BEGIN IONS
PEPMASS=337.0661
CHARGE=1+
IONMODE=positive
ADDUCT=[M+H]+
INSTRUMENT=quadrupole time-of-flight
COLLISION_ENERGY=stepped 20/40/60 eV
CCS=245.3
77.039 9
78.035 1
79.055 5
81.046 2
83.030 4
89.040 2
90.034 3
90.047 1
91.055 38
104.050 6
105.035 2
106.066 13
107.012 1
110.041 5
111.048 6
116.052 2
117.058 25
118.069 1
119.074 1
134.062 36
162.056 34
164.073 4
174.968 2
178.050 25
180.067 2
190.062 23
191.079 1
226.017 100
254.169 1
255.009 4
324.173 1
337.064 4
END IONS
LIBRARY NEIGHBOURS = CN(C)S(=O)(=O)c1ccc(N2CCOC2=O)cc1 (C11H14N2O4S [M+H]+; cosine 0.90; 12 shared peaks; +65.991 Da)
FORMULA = C15H13FN2O4S
FRAGMENTS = 226.017 C9H8NO4S+; 110.041 C6H5FN+; 90.034 C6H4N+
GROUPS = aniline nitrogen, sulfonamide, carbamate, benzene ring, aryl fluoride
SMILES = c1(S(=O)(=O)Nc2ccccc2F)ccc(N2CCOC2=O)cc1
